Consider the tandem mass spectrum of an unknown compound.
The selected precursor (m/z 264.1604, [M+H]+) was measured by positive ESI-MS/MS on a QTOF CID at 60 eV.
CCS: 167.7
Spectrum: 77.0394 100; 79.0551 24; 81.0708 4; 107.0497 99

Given [M+H]+, one obtains M = 264.1604 - 1.0073 = 263.1531 Da.
The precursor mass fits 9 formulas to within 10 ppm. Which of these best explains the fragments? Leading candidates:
C12H22FNO4 -0.6 ppm, 56%
C15H21NO3 +3.7 ppm, 100%
C13H18FN5 -5.7 ppm, 100%
C8H18FN7O2 +9.6 ppm, 56%
Candidates C15H21NO3 and C13H18FN5 explain the spectrum equally; C15H21NO3 is correct (+3.7 ppm, RDBE 6).
Breaking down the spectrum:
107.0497 C7H7O+, loss of C8H15NO2
81.0708 C6H9+, loss of C9H13NO3
79.0551 C6H7+, loss of C9H15NO3
77.0394 C6H5+, loss of C9H17NO3; phenyl
On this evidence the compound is 2-[(1S,2R)-2-hydroxycyclohexyl]-N-[(3-hydroxyphenyl)methyl]acetamide (C15H21NO3), SMILES C1CCCC(CC(=O)NCc2cccc(O)c2)C1O.
